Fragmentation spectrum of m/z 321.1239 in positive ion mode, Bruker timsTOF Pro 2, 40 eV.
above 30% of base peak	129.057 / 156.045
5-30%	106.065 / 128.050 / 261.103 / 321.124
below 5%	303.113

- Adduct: [M+H]+
- Anyone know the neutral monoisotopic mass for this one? 320.1161
- Formula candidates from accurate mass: C19H16N2O3 (+1.7 ppm), C9H23ClFN4O3P (-4.4 ppm), C12H13FN8O2 (+6.5 ppm), C12H21N2O6P (+9.1 ppm), C17H15F3N2O (+9.3 ppm); 58 CHNOPSFCl formulas within 10 ppm
- Provide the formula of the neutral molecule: C19H16N2O3
- Product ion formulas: 156.045 C10H6NO+, 129.057 C9H7N+, 128.050 C9H6N+
- How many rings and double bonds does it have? 13
- Deduced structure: O=C(O)CCc1ccc(NC(=O)c2ccc3ncccc3c2)cc1
